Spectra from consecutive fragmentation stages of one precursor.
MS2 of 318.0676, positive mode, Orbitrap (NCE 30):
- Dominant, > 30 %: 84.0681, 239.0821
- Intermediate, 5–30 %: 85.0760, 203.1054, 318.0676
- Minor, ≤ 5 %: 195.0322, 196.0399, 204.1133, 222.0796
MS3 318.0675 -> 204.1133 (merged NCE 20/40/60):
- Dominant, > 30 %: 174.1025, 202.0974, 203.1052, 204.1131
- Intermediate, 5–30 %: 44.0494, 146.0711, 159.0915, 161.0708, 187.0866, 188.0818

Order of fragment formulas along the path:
C12H17ClN3O3S+ -(CH3ClO2S)-> C11H14N3O+
Precursor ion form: [M+H]+
Predicted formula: C12H16ClN3O3S
Assigned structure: Cc1c(OCC2=NCCN2)ccc(Cl)c1NS(C)(=O)=O
Q: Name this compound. Dabuzalgron
